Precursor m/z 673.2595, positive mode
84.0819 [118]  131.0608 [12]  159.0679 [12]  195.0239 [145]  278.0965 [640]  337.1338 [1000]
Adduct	[2M+H]+
Formula	C15H20N4O3S
Fragments	84.0819 C5H10N+
Diagnostic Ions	84.0819 = tetrahydropyridinium (piperidine type)
Smiles	CNC(=O)C1CCCCN1S(=O)(=O)c1ccc2c(c1)ncn2C
Name	N-methyl-1-[(1-methyl-1H-1,3-benzodiazol-5-yl)sulfonyl]piperidine-2-carboxamide
Instrument	Bruker timsTOF Pro 2
Collision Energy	stepped 20/40/60 eV
Ccs	244.6
